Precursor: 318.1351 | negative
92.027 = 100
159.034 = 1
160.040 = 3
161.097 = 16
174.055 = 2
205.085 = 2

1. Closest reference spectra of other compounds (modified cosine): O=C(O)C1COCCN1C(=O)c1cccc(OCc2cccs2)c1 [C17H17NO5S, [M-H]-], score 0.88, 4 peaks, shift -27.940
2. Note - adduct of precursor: [M-H]-
3. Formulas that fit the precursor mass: C9H23ClFN5O4 (+0.4 ppm), C13H17F4N5 (+1.2 ppm), C17H21NO5 (+1.3 ppm), C10H19ClFN9 (-3.8 ppm); 36 CHNOPSFCl formulas within 10 ppm
4. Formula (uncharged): C17H21NO5
5. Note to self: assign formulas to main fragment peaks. 161.097 C11H13O-, 160.040 C9H6NO2-, 92.027 C6H4O-
6. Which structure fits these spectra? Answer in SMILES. O=C(O)C1COCCN1C(=O)c1cccc(OC2CCCC2)c1
7. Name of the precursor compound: 4-[3-(cyclopentyloxy)benzoyl]morpholine-3-carboxylic acid
8. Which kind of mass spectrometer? Bruker timsTOF Pro 2
9. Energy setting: 60 eV
10. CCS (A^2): 250.1
